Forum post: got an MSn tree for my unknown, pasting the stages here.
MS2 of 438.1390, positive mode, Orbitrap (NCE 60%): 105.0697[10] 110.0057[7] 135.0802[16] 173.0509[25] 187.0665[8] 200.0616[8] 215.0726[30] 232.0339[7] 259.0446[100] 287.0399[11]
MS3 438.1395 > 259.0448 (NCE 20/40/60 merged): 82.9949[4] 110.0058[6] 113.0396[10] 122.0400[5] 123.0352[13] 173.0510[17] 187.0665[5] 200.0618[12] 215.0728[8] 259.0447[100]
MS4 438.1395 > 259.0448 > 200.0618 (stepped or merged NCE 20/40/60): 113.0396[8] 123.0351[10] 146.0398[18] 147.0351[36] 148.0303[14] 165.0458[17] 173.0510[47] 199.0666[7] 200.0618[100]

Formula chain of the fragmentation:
C22H21FN5O2S+ -(C10H13NO2)-> C12H8FN4S+ -(CHNS)-> C11H7FN3+
adduct: [M+H]+
formula: C22H20FN5O2S
smiles: COc1ccccc1CCNC(=O)CSc1nnc2ccc(-c3ccc(F)cc3)nn12
